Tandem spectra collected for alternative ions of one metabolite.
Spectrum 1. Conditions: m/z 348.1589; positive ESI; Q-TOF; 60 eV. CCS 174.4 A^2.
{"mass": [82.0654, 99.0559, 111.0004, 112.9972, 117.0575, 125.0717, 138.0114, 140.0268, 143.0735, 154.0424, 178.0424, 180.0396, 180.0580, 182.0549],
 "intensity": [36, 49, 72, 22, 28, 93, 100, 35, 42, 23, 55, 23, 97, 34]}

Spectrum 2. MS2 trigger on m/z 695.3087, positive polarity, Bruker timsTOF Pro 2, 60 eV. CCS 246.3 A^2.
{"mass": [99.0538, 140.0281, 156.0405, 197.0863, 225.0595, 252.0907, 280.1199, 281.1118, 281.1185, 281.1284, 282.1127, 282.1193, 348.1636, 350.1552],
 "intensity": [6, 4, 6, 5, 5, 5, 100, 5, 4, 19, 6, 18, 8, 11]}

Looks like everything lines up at 347.1516 from 348.1589 as [M+H]+; 347.1507 from 695.3087 as [2M+H]+ neutral.
- Chemical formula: C17H22ClN5O
- Give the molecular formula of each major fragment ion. from the [2M+H]+ precursor, 280.1199 C15H14N5O+; 252.0907 C12H15ClN3O+; 140.0281 C7H7ClN+; 99.0538 C4H7N2O+
- SMILES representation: O=C(NCCCn1ccnc1)NC1CCN(c2cccc(Cl)c2)C1
